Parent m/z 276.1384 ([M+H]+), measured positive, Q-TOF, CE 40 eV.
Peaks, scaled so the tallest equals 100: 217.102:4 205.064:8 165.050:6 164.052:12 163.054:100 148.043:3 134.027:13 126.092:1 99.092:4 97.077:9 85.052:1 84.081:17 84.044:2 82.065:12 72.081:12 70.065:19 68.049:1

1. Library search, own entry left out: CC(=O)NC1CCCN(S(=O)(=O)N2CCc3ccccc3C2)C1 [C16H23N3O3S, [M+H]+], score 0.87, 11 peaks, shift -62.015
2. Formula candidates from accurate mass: C19H17NO (+0.4 ppm), C11H19ClFN5 (-0.6 ppm), C11H21N3O3S (+2.8 ppm); 17 CHNOPSFCl formulas within 10 ppm
3. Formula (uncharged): C11H21N3O3S
4. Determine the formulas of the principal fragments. 163.054 C5H11N2O2S+; 84.081 C5H10N+; 70.065 C4H8N+
5. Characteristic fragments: 84.081 = tetrahydropyridinium (piperidine type); 70.065 = pyrrolinium (proline/pyrrolidine immonium)
6. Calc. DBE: 3
7. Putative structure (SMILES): CC(=O)NC1CCCN(S(=O)(=O)N2CCCC2)C1
